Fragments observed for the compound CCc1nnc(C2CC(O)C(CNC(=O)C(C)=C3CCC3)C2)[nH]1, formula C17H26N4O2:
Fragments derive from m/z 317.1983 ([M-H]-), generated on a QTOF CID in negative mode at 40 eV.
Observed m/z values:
mz            norm. int.    label
-----------------------------------------
317.1975      3             C17H25N4O2-
299.1884      9             C17H23N4O-
235.1185      2             C11H15N4O2-
217.1092      23            C11H13N4O-
209.1399      5             C10H17N4O-
192.1141      16            C10H14N3O-
191.1301      22            C10H15N4-
190.0988      100           C10H12N3O-
175.0758      5             C11H11O2-
174.1037      64            C10H12N3-
172.0866      4             C10H10N3-
164.1193      11            C9H14N3-
162.1041      61            C9H12N3-
160.0883      11            C9H10N3-
159.0781      5             C9H9N3-
147.0808      6             C10H11O-
136.0870      4             C7H10N3-
124.0762      28            C7H10NO-
122.0704      10            C6H8N3-
96.0565       6             C4H6N3-
